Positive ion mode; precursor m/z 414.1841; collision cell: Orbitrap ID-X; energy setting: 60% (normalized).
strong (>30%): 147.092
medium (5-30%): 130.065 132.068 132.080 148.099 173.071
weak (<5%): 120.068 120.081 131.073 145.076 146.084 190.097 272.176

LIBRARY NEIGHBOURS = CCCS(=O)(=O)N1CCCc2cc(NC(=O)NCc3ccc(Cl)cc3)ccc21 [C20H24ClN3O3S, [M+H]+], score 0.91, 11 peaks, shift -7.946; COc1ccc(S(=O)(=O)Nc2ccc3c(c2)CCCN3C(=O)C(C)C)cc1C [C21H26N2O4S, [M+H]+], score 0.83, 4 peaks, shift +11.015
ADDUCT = [M+H]+
FORMULA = C22H27N3O3S
FRAGMENTS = 147.092 C9H11N2+, 132.068 C8H8N2+, 130.065 C9H8N+
SMILES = C1(NC(=O)Nc2ccc3c(c2)CCCN3S(=O)(=O)c2ccccc2)CCCCC1
